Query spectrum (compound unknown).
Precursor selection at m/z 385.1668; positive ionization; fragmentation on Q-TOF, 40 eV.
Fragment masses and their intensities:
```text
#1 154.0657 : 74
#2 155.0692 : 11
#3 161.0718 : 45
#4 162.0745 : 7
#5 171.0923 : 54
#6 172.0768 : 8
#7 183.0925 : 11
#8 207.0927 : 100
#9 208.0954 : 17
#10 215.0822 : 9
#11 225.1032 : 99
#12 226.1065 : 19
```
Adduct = [M+H]+
Formula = C23H20N4O2
Name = 3-(8-methyl-4-oxo-3,4-dihydroquinazolin-3-yl)-N-(5-phenylpyridin-2-yl)propanamide
Smiles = Cc1cccc2c(=O)n(CCC(=O)Nc3ccc(-c4ccccc4)cn3)cnc12
